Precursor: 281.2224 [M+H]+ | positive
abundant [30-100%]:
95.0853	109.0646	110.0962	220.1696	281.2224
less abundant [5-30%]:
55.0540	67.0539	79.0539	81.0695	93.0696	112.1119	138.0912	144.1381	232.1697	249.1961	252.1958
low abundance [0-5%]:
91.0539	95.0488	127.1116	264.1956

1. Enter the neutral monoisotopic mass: 280.2151
2. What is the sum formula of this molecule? C16H28N2O2
3. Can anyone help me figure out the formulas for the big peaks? 220.1696 C14H22NO+, 109.0646 C7H9O+, 95.0853 C7H11+
4. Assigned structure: COC1CCC(CNC(=O)C2NCC23CCCC3)CC1
5. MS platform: Orbitrap ID-X
6. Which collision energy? NCE 20/30/60 merged
